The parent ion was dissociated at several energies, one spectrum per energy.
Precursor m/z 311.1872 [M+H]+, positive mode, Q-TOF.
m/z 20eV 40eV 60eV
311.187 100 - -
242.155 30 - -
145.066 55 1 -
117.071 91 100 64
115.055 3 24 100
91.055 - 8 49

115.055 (C9H7+) becomes the base peak at high energy, while 311.187 (C18H23N4O+) holds that role at low energy.
1. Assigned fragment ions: 242.155 C16H20NO+; 145.066 C10H9O+; 117.071 C9H9+; 115.055 C9H7+; 91.055 C7H7+
2. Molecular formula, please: C18H22N4O
3. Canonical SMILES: O=C(N1CCCC(Cn2cncn2)C1)C1(c2ccccc2)CC1
4. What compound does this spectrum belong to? 1-(1-phenylcyclopropanecarbonyl)-3-[(1H-1,2,4-triazol-1-yl)methyl]piperidine
